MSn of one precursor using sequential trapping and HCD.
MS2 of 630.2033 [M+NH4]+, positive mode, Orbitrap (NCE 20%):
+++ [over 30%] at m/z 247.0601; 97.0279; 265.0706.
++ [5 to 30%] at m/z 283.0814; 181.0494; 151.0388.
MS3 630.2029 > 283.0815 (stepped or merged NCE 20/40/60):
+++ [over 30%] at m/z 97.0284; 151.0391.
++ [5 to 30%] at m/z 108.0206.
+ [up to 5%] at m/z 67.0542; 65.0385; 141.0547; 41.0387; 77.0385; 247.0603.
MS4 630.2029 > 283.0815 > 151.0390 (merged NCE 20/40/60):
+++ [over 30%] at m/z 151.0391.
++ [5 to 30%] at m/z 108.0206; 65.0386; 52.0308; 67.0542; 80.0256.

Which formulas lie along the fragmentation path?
C27H36NO16+ -(C14H21NO9)-> C13H15O7+ -(C5H8O4)-> C8H7O3+
Neutral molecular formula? C27H32O16
Tentative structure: COc1cc(C(=O)OCC2(O)COC(OC3C(Oc4ccc(C(=O)O)cc4OC)OC(CO)C(O)C3O)C2O)ccc1O
